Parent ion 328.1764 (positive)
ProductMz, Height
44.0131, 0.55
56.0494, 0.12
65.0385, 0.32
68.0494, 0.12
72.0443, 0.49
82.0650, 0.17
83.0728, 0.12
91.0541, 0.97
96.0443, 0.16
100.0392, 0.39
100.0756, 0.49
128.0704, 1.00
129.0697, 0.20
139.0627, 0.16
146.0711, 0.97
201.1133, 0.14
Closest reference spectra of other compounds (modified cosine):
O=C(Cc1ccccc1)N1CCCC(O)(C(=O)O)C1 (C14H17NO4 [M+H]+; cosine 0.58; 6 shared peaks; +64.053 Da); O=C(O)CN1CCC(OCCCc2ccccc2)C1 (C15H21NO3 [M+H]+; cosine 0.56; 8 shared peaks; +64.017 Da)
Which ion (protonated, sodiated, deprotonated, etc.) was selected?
[M+H]+
Candidate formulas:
C17H21N5O2 (-1.2 ppm), C12H22ClN9 (+1.4 ppm), C12H21F4N5O (+2.8 ppm), C16H25NO6 (+2.9 ppm), C12H24F3N5S (-4.1 ppm); 15 CHNOPSFCl formulas within 5 ppm
Molecular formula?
C17H21N5O2
Present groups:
amide; benzene ring
Q: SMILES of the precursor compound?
CCNC(=O)CCC(=O)N1CC(n2cc(-c3ccccc3)nn2)C1
Which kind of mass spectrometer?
Orbitrap ID-X, MSn scans merged into one pseudo-MS2
Which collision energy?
merged NCE 15/20/40/60
